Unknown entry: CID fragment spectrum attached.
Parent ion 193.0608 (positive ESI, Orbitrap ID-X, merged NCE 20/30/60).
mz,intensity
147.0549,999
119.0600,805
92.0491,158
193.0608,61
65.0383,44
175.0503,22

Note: [M+H]+ assumed; M = 193.0608 - 1.0073 = 192.0535 Da.
5 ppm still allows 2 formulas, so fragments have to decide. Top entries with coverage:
C9H8N2O3 +0.2 ppm, 100%
C7H10F2N2S +1.3 ppm, 10%
Assigning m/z 147.0549 as C8H7N2O+ works for C9H8N2O3; the same peak has no subformula in C7H10F2N2S.
Most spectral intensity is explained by C9H8N2O3; it sits at +0.2 ppm with RDBE 7.
Breaking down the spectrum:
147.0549 C8H7N2O+, loss of formic acid (or H2O + CO) (CH2O2)
119.0600 C7H7N2+, loss of C2H2O3
Here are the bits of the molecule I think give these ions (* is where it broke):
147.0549 *Cn1c(=O)[nH]c2ccccc21
Assigned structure c1cccc2c1[nH]c(=O)n2CC(=O)O; molecular formula C9H8N2O3.
